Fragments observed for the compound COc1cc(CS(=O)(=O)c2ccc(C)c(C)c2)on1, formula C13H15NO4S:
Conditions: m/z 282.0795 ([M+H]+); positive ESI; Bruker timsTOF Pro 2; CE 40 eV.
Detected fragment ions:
m=68.9980 h=3 C3HO2+ / m=84.0451 h=7 C4H6NO+ / m=91.0551 h=4 C7H7+ / m=98.0244 h=54 C4H4NO2+ / m=105.0701 h=4 C8H9+ / m=112.0397 h=15 C5H6NO2+ / m=113.0476 h=100 C5H7NO2+ / m=153.0379 h=9 C8H9OS+
CCS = 166.8
